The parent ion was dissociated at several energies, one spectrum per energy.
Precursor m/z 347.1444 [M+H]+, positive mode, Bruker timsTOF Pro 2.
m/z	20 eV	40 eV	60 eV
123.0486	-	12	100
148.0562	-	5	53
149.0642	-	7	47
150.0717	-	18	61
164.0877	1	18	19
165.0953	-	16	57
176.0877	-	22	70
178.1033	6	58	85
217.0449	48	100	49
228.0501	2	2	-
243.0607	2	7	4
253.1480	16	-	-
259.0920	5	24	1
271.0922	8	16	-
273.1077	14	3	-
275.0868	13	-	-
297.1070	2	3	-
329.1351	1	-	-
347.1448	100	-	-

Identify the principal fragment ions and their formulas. 275.0868 C11H16FN2O3S+; 273.1077 C12H18FN2O2S+; 271.0922 C12H16FN2O2S+; 259.0920 C11H16FN2O2S+; 253.1480 C14H20FNO2+; 217.0449 C8H10FN2O2S+; 178.1033 C11H13FN+; 176.0877 C11H11FN+
So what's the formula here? C15H23FN2O4S
Report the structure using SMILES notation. Fc1cc(S(=O)(=O)NC)ccc1N1CC(COC)OC(C)(C)C1
What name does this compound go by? 3-fluoro-4-[6-(methoxymethyl)-2,2-dimethylmorpholin-4-yl]-N-methylbenzene-1-sulfonamide
